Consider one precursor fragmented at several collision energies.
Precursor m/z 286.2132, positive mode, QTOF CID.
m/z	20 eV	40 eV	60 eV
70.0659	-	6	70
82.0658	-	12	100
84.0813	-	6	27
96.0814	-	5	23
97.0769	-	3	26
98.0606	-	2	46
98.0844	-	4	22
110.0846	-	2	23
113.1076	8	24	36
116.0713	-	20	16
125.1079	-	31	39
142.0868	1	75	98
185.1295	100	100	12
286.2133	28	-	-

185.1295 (C9H17N2O2+) rules the low-energy spectrum, and 82.0658 (C5H8N+) rules the high-energy one.
Identify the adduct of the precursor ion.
[M+H]+
What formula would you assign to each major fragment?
185.1295 C9H17N2O2+, 142.0868 C7H12NO2+, 125.1079 C7H13N2+, 116.0713 C5H10NO2+, 113.1076 C6H13N2+, 110.0846 C6H10N2+, 98.0844 C5H10N2+, 98.0606 C5H8NO+
Top-ranked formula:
C14H27N3O3
What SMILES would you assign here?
COCC(=O)N1CCN(C(C)C(=O)NC(C)(C)C)CC1
